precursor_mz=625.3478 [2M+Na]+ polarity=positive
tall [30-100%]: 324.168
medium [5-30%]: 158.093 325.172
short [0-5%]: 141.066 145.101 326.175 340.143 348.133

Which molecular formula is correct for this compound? C17H23N3O2
What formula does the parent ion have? C34H46N6NaO4+
How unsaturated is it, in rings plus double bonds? 8
Structure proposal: CC(NC(=O)N1CCC(C(N)=O)C1)c1ccc2c(c1)CCC2
MS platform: Bruker timsTOF Pro 2
Energy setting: 40 eV
Collision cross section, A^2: 241.1
